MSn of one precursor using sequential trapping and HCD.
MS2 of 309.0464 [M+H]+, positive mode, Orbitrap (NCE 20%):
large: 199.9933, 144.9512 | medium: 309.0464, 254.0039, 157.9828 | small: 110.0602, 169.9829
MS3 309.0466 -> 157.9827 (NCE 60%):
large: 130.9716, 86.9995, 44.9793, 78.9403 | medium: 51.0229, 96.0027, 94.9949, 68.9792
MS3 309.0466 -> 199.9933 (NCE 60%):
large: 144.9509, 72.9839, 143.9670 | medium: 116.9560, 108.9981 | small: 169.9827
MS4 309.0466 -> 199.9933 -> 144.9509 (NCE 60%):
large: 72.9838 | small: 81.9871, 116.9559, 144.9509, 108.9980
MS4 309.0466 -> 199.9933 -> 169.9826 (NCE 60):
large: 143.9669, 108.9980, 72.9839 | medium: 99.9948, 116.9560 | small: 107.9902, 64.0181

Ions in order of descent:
C14H14ClN2O2S+ -(C8H9NO2)-> C6H5ClNS+
C14H14ClN2O2S+ -(C6H7NO)-> C8H7ClNOS+ -(C3H5N)-> C5H2ClOS+
C14H14ClN2O2S+ -(C6H7NO)-> C8H7ClNOS+ -(CH2O)-> C7H5ClNS+
1. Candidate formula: C14H13ClN2O2S
2. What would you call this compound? 4-{[1-(5-chlorothiophene-2-carbonyl)azetidin-3-yl]oxy}-2-methylpyridine
3. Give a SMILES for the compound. Cc1cc(OC2CN(C(=O)c3ccc(Cl)s3)C2)ccn1
